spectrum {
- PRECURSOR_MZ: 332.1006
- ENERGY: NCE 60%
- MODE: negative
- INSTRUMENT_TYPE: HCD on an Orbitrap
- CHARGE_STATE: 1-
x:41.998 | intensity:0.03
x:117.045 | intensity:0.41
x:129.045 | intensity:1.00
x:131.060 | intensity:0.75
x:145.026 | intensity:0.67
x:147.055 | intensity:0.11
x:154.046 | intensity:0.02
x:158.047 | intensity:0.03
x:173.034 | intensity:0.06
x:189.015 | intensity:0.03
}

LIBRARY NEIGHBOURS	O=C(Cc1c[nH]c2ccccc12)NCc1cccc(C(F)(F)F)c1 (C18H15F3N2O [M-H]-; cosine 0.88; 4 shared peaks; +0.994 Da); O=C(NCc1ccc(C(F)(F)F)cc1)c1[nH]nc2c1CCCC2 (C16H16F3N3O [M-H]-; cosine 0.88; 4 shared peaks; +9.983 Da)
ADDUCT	[M-H]-
CANDIDATE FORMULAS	C11H24FNO5S2 (-0.4 ppm), C13H23Cl2F2NO2 (+1.5 ppm), C11H16FN5O6 (-1.8 ppm), C17H14F3N3O (-3.1 ppm), C11H19ClF3N3O3 (+3.5 ppm); 33 CHNOPSFCl formulas within 5 ppm
FORMULA	C17H14F3N3O
SMILES	O=C(Cc1c[nH]c2ncccc12)NCc1ccc(C(F)(F)F)cc1
NAME	2-{1H-PYRROLO[2,3-B]PYRIDIN-3-YL}-N-{[4-(TRIFLUOROMETHYL)PHENYL]METHYL}ACETAMIDE
